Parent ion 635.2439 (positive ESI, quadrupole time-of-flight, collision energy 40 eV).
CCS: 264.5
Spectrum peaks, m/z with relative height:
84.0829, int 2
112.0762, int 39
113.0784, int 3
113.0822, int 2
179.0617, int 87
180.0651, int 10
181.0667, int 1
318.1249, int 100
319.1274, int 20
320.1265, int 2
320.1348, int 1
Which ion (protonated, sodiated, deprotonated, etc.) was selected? [2M+H]+
Neutral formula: C16H16FN3O3
Fragment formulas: 318.1249 C16H17FN3O3+; 179.0617 C9H8FN2O+; 112.0762 C6H10NO+
Annotated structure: CN1C(=O)CCCC1C(=O)Nc1nc(-c2ccccc2F)co1
